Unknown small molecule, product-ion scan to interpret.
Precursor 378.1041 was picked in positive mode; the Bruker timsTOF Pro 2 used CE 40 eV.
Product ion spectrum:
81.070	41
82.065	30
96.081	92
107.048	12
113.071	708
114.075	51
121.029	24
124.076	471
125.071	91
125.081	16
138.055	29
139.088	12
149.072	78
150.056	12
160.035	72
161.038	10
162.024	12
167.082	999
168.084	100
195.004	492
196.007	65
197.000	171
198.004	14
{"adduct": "[M+H]+", "formula": "C18H20ClN3O2S", "groups": "lactam; urea; benzene ring; pyrrolidine; thiophene; aryl chloride", "smiles": "C(=O)(NCc1sc2ccc(Cl)cc2c1C)N1CCC2(CNC(=O)C2)C1"}
